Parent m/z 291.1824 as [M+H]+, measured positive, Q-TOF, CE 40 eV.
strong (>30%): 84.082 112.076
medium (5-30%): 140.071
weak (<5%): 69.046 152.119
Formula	C15H22N4O2
Name	1-{2-[2-(1H-imidazol-2-yl)piperidin-1-yl]-2-oxoethyl}piperidin-2-one
Smiles	O=C1CCCCN1CC(=O)N1CCCCC1c1ncc[nH]1
